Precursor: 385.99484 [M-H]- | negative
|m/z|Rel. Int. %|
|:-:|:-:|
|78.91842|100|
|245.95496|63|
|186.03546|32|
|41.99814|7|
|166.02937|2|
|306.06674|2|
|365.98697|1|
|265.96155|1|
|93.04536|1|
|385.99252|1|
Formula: C17H11BrFN3O2
Diagnostic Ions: 78.91842 = bromide; 41.99814 = cyanate
Smiles: O=C(Nc1cccnc1)c1cc(C(=O)c2c(F)cccc2Br)c[nH]1
Name: ERK5-IN-2
Instrument: Orbitrap ID-X
Collision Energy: NCE 45
